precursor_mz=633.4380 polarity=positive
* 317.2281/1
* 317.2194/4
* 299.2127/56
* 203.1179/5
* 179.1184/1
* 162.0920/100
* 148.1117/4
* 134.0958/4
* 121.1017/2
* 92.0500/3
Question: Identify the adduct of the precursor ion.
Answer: [2M+H]+
Question: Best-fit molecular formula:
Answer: C19H28N2O2
Question: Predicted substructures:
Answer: amide; alcohol; aniline nitrogen; benzene ring; piperidine
Question: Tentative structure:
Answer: CC(C)Nc1cccc(C(=O)N2CCC3(O)CCCCC3C2)c1
Question: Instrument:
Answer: Bruker timsTOF Pro 2
Question: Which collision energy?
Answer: 60 eV
Question: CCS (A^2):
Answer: 258.9
